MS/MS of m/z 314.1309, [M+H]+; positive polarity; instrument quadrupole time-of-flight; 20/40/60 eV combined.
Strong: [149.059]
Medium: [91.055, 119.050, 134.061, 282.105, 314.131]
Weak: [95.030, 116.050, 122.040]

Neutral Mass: 313.1227
Precursor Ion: C17H17FN3O2+
Fragments: 282.105 C16H13FN3O+, 149.059 C9H9O2+, 119.050 C8H7O+, 116.050 C8H6N+, 91.055 C7H7+
Neutral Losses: CH4O (methanol) to 282.105
Diagnostic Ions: 91.055 = benzyl/tropylium
Formula: C17H16FN3O2
Rdbe: 11
Groups: amide, methoxy, benzene ring, imidazole, aryl fluoride
Smiles: COCc1ccccc1C(=O)NCc1nc2cc(F)ccc2[nH]1
